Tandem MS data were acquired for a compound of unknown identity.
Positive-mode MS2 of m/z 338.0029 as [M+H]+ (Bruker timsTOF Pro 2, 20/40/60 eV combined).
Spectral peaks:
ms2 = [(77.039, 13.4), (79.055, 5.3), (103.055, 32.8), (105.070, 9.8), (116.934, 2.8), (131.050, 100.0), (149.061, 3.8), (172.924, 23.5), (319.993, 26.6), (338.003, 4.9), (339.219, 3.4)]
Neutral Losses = H2O (water) to 319.993
Formula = C14H12BrNO4
Smiles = O=C(O)c1ccc(CCNC(=O)c2ccc(Br)o2)cc1
Name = 4-{2-[(5-bromofuran-2-yl)formamido]ethyl}benzoic acid
